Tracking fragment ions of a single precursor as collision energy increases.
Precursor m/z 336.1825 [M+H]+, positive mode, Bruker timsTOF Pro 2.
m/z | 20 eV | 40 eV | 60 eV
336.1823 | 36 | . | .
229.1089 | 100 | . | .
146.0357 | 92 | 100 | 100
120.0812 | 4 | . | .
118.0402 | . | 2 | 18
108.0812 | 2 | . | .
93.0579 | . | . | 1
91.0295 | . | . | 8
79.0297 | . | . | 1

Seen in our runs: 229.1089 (C12H13N4O+) tops the low-energy scan, 146.0357 (C7H4N3O+) tops the high-energy scan.
fragments: 229.1089 C12H13N4O+; 146.0357 C7H4N3O+; 118.0402 C6H4N3+
formula: C19H21N5O
smiles: CN(c1ccccc1)C1CCN(C(=O)c2cnn3ccncc23)CC1
name: N-methyl-N-phenyl-1-{pyrazolo[1,5-a]pyrazine-3-carbonyl}piperidin-4-amine
